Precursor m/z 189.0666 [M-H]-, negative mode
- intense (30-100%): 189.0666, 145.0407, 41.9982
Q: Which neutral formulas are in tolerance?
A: C10H10N2O2 (-1.8 ppm), C5H11ClN6 (+2.7 ppm)
Q: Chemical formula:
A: C10H10N2O2
Q: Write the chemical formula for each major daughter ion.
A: 145.0407 C8H5N2O-, 41.9982 CNO-
Q: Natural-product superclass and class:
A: Alkaloids; Anthranilic acid alkaloids; Quinazoline alkaloids
Q: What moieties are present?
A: alcohol; benzene ring; pyrimidine
Q: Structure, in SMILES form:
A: c1(=O)nc(C(C)O)[nH]c2ccccc12
Q: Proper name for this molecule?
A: Chrysogine
Q: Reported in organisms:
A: Penicillium chrysogenum, Gibberella pulicaris and others
Q: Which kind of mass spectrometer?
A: Orbitrap ID-X
Q: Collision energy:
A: merged NCE 20/30/60
